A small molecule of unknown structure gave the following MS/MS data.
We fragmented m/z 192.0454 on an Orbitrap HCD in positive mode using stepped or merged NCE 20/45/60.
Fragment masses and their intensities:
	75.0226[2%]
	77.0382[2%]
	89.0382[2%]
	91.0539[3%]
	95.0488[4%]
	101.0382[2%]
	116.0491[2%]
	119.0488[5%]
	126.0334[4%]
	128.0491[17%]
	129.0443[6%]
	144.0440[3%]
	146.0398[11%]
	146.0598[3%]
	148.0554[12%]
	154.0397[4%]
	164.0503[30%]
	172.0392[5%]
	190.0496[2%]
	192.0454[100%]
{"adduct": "[M+H]+", "formula": "C10H6FNO2", "smiles": "O=C(O)c1cnc2c(F)cccc2c1"}
